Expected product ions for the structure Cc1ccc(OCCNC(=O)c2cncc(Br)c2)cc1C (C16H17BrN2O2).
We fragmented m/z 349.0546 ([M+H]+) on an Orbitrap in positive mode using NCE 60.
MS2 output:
low abundance (0-5%): 156.9516. less abundant (5-30%): 170.9675	183.9758	198.9862	226.9811. abundant (30-100%): 155.9439	173.9546	183.9389.
